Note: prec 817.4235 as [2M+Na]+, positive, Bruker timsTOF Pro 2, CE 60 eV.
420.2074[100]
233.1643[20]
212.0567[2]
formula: C23H28FN3O2
precursor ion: C46H56F2N6NaO4+
fragments: 233.1643 C14H21N2O+
smiles: O=C(CCc1ccccc1)N1CCCN(C(=O)NCCc2ccc(F)cc2)CC1
